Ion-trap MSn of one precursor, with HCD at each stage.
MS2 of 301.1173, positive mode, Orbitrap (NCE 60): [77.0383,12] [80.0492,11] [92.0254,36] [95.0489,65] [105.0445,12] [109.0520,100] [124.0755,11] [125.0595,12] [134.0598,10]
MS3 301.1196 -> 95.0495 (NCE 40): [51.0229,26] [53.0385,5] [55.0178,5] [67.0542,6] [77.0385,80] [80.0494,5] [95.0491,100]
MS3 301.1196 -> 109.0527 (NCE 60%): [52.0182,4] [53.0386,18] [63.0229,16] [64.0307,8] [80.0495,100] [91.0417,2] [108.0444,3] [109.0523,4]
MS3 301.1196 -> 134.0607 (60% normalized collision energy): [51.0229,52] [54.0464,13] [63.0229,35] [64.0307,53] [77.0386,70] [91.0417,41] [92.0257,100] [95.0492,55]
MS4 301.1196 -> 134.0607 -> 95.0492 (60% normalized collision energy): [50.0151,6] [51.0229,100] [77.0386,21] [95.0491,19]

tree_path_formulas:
C16H17N2O4+ -(C10H10N2O3)-> C6H7O+
C16H17N2O4+ -(C10H10NO3)-> C6H7NO+
C16H17N2O4+ -(C8H9NO3)-> C8H8NO+ -(C2HN)-> C6H7O+
Adduct: [M+H]+
Formula: C16H16N2O4
Smiles: COc1ccc(C=NOC(=O)Nc2ccccc2OC)cc1
